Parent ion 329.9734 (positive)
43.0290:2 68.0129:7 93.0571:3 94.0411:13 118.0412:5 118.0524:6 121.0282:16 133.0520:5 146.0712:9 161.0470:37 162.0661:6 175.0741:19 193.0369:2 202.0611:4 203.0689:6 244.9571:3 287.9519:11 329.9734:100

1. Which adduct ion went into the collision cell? [M+H]+
2. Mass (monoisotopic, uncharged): 328.9661
3. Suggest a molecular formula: C10H8IN3O2
4. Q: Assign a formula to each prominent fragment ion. 203.0689 C10H9N3O2+, 202.0611 C10H8N3O2+, 175.0741 C9H9N3O+, 94.0411 C6H6O+
5. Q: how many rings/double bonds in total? 8
6. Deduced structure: c1(Oc2ccc(I)cc2)cc(=O)[nH]c(N)n1
7. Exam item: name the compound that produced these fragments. 2-amino-6-(4-iodophenoxy)-4-pyrimidinol
8. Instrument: Orbitrap ID-X
9. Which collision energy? stepped or merged NCE 20/45/60
